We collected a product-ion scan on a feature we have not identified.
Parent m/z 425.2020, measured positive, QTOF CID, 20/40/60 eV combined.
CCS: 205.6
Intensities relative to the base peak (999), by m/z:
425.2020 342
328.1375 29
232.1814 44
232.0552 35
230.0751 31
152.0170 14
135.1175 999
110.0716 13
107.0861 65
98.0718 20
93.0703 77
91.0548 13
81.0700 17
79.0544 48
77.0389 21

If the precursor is [M+H]+, then M = 425.2020 - 1.0073 = 424.1947 Da.
formula_candidates=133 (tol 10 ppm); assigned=C23H28N4O2S; error=+3.4 ppm; rdbe=12
Fragment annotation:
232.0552 C11H10N3OS+, loss of C12H19NO
230.0751 C12H12N3S+, loss of C11H17NO2
135.1175 C10H15+, loss of C13H14N4O2S
107.0861 C8H11+, loss of C15H18N4O2S
93.0703 C7H9+, loss of C16H20N4O2S
79.0544 C6H7+, loss of C17H22N4O2S
For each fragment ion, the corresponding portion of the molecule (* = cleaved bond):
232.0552 *Sc1ccccc1C(=O)Nc1ccn(C)n1
135.1175 *C12CC3CC(CC(C3)C1)C2
79.0544 *c1ccccc1*
Identification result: 2-({[(adamantan-1-yl)carbamoyl]methyl}sulfanyl)-N-(1-methyl-1H-pyrazol-3-yl)benzamide (C23H28N4O2S) with SMILES S(CC(=O)NC12CC3CC(CC(C3)C1)C2)c1ccccc1C(=O)Nc1ccn(C)n1.
Isomers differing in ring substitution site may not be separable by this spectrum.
